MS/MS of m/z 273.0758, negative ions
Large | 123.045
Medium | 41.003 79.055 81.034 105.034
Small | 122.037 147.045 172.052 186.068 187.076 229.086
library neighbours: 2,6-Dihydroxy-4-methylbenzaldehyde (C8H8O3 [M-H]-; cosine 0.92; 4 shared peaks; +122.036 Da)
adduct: [M-H]-
formula: C15H14O5
class: Benzene and substituted derivatives / Diphenylethers
np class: Shikimates and Phenylpropanoids / Phenolic acids (C6-C1) / Simple phenolic acids
name: 10-deoxygerfelin
smiles: Oc1cc(Oc2cc(C)cc(O)c2)cc(C)c1C(=O)O
instrument: Orbitrap ID-X
collision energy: NCE 60%
